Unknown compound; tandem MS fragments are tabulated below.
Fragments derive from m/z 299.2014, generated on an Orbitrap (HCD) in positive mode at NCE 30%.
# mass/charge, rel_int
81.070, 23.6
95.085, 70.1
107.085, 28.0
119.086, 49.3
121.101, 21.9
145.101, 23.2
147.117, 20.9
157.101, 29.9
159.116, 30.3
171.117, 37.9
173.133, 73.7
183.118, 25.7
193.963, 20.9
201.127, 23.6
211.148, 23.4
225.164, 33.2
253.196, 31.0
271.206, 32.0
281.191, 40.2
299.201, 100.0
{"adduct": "[M+H-H2O]+", "fragments": "281.191 C20H25O+, 271.206 C19H27O+, 225.164 C17H21+", "formula": "C20H28O3", "rdbe": "7", "class": "Alcohols and polyols", "smiles": "C=C1C2=CC(O)C(C)C1(C)CCC(C)=CCCC1(C)OC1C2=O"}
